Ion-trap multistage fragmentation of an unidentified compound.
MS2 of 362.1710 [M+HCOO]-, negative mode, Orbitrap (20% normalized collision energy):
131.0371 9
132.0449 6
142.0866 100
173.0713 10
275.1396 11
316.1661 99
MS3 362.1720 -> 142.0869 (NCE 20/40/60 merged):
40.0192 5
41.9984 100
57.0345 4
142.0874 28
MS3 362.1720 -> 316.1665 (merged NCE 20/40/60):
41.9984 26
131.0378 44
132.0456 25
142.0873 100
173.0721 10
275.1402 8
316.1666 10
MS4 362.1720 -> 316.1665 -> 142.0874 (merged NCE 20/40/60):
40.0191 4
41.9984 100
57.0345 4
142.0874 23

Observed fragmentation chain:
C18H24N3O5- -(C11H12N2O3)-> C7H12NO2-
C18H24N3O5- -(CH2O2)-> C17H22N3O3- -(C10H10N2O)-> C7H12NO2-
{"formula": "C17H23N3O3", "smiles": "Cc1noc(-c2ccccc2)c1NC(=O)NC(C)(C)C(C)(C)O"}
